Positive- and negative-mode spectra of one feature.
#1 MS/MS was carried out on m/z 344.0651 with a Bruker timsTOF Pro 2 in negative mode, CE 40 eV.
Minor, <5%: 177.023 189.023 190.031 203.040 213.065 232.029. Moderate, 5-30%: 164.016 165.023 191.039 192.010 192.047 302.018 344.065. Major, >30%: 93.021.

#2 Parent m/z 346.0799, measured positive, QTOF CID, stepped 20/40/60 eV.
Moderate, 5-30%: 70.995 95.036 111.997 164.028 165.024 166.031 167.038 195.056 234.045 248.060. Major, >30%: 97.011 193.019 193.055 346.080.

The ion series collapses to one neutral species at 345.0724 from 344.0651 as [M-H]-, 345.0726 from 346.0799 as [M+H]+.
{"formula": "C15H15N5OS2", "fragments": "from the [M+H]+ precursor, 248.060 C10H10N5OS+, 193.019 C7H5N4OS+, 166.031 C8H8NOS+, 165.024 C6H5N4S+, 97.011 C5H5S+", "smiles": "C=CCN(Cc1cccs1)C(=O)c1sc(-c2nnc[nH]2)nc1C", "name": "4-methyl-N-(prop-2-en-1-yl)-N-[(thiophen-2-yl)methyl]-2-(4H-1,2,4-triazol-3-yl)-1,3-thiazole-5-carboxamide"}
